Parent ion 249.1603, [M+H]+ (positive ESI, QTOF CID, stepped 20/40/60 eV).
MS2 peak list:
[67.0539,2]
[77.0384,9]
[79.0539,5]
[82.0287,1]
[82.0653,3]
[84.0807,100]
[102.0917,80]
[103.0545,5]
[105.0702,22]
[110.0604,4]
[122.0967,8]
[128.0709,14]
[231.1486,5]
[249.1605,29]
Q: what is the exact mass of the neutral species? 248.1525
Assignment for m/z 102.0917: C5H12NO+
Class-specific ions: 84.0807 = tetrahydropyridinium (piperidine type); 77.0384 = phenyl
Q: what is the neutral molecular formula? C14H20N2O2
RDBE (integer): 6
Annotated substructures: alcohol; urea; benzene ring; piperidine
Propose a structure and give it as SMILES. O=C(NCCc1ccccc1)N1CCCC(O)C1
